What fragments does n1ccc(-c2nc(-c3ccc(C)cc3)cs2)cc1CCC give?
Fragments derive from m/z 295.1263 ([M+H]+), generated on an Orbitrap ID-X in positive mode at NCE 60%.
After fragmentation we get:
       m/z      Abund
=====================
   91.0543      0.029
  104.0621      0.036
  147.0266      0.103
  148.0343      0.276
  265.0802      0.074
  266.0878      1.000
  279.0958      0.038
  295.1273      0.147
